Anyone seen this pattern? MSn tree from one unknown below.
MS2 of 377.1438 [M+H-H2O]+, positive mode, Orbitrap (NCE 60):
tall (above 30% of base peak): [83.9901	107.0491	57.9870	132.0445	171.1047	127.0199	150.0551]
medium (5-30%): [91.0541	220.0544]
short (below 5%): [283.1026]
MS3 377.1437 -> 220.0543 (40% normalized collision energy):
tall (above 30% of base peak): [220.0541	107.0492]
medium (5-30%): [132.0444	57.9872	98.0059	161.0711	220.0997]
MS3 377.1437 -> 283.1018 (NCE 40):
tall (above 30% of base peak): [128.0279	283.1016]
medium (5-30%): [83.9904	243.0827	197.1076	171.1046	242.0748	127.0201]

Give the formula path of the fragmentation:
C21H21N4OS+ -(C11H11N)-> C10H10N3OS+
C21H21N4OS+ -(C6H6O)-> C15H15N4S+
FORMULA	C21H22N4O2S
NAME	2-{[4-amino-5-(phenoxymethyl)-4H-1,2,4-triazol-3-yl]sulfanyl}-1-(5,6,7,8-tetrahydro-2-naphthalenyl)ethanone
SMILES	Nn1c(COc2ccccc2)nnc1SCC(=O)c1ccc2c(c1)CCCC2
